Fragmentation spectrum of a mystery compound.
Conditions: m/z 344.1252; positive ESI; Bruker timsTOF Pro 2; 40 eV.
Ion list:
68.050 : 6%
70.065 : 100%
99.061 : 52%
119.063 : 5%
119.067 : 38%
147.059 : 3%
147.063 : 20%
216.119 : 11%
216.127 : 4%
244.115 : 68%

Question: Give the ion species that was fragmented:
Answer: [M+H]+
Question: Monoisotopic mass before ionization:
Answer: 343.1166
Question: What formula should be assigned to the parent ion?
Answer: C15H20F2N3O2S+
Question: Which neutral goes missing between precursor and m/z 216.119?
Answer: C4H4N2OS
Question: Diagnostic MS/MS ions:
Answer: 70.065 = pyrrolinium (proline/pyrrolidine immonium)
Question: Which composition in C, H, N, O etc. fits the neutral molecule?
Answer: C15H19F2N3O2S
Question: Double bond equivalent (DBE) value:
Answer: 7
Question: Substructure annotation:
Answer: amide, pyrrolidine, thiazole
Question: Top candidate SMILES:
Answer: O=C(Nc1nccs1)C1CCCN1C(=O)C1CCC(F)(F)CC1
Question: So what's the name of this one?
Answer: 1-(4,4-difluorocyclohexanecarbonyl)-N-(1,3-thiazol-2-yl)pyrrolidine-2-carboxamide
